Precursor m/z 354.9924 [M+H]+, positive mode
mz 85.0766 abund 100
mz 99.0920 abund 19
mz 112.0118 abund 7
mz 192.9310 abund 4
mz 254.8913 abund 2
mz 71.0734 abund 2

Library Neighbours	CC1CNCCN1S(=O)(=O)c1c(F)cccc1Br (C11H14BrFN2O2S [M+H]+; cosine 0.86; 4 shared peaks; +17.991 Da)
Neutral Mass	353.9849
Formula	C11H13BrF2N2O2S
Fragments	112.0118 C6H2F2+, 99.0920 C5H11N2+, 85.0766 C4H9N2+
Rdbe	5
Smiles	CC1CN(S(=O)(=O)c2cc(Br)c(F)cc2F)CCN1
Instrument	Bruker timsTOF Pro 2
Collision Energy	60 eV
Ccs	169.2
